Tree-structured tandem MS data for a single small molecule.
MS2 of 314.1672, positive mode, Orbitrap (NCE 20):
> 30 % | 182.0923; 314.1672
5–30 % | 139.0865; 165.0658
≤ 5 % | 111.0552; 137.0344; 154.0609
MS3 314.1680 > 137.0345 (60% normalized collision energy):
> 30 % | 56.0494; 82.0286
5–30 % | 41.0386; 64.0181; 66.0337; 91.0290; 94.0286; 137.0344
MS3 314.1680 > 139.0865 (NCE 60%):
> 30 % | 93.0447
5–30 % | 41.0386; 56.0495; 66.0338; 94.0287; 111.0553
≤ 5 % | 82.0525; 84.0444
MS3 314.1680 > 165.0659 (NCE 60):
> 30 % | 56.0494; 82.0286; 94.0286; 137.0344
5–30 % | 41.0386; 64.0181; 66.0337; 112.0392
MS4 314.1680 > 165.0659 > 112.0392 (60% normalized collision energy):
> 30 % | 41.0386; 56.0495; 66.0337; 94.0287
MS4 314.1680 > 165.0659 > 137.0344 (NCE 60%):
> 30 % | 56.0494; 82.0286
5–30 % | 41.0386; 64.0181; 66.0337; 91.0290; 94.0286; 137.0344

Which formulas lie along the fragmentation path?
C15H22F2N3O2+ -(C9H17F2N)-> C6H5N2O2+
C15H22F2N3O2+ -(C8H11F2NO)-> C7H11N2O+
C15H22F2N3O2+ -(C7H13F2N)-> C8H9N2O2+ -(C3H3N)-> C5H6NO2+
C15H22F2N3O2+ -(C7H13F2N)-> C8H9N2O2+ -(C2H4)-> C6H5N2O2+
Q: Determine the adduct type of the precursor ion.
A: [M+H]+
Q: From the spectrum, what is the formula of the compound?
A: C15H21F2N3O2
Q: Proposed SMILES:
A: CCOc1cccc(NC(=O)NC2(C)CCC(F)(F)CC2)n1
